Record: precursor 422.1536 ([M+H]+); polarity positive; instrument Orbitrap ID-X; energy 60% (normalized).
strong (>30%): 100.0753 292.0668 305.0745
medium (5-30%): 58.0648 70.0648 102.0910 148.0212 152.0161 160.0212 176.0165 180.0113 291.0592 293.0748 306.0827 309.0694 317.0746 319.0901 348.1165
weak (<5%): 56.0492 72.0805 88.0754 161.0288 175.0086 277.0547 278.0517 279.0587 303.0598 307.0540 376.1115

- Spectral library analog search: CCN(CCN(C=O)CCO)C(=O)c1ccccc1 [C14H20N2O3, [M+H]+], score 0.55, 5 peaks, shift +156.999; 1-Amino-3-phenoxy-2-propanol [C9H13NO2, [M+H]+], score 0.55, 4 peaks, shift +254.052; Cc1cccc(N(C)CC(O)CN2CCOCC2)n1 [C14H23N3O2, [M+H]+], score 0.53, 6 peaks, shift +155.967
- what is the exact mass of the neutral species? 421.1460
- From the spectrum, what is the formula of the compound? C23H23N3O3S
- Any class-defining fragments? 100.0753 = methylene-morpholinium
- Anyone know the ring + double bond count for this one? 14
- SMILES: ON=c1cc(-c2cc3sccc3cn2)oc2ccc(CCCN3CCOCC3)cc12
- Which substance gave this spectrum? Foliglurax
